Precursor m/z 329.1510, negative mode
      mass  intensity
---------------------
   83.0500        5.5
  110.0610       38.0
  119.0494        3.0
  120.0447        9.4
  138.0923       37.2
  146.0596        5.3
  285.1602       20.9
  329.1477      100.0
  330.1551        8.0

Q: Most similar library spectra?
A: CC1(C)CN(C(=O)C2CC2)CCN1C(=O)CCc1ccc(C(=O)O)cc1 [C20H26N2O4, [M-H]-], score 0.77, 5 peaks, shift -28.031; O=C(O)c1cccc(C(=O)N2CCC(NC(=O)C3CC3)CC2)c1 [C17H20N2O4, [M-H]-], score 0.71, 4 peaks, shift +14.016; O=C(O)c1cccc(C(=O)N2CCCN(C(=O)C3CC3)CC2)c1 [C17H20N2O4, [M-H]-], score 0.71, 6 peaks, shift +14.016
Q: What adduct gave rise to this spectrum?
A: [M-H]-
Q: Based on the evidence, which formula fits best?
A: C18H22N2O4
Q: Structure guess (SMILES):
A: CC1(C)CN(C(=O)C2CC2)CCN1C(=O)c1cccc(C(=O)O)c1
Q: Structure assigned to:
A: 3-(4-cyclopropanecarbonyl-2,2-dimethylpiperazine-1-carbonyl)benzoic acid
Q: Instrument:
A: Bruker timsTOF Pro 2
Q: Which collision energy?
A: stepped 20/40/60 eV
Q: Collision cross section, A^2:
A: 189.7
